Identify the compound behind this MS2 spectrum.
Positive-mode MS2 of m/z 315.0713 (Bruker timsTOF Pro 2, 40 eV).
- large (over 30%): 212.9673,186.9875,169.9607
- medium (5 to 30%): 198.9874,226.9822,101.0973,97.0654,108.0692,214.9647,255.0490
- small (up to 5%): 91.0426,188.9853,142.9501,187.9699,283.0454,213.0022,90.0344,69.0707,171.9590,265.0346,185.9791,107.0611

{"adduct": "[M+H]+", "precursor_ion": "C13H20BrN2O2+", "formula": "C13H19BrN2O2", "rdbe": "5", "groups": "amide, methoxy, pyridine, aryl bromide", "smiles": "CCC(C)C(OC)C(=O)Nc1ncc(C)cc1Br"}
